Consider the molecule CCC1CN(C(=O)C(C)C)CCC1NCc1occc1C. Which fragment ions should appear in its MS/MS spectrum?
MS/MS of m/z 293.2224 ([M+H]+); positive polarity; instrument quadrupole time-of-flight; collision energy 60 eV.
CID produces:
<pre>
    67.054 (18) [C5H7+]
    70.065 (18) [C4H8N+]
    82.066 (17) [C5H8N+]
    83.073 (18) [C5H9N+]
    84.081 (44) [C5H10N+]
    95.049 (55) [C6H7O+]
    112.112 (100) [C7H14N+]
    117.044 (18)
</pre>
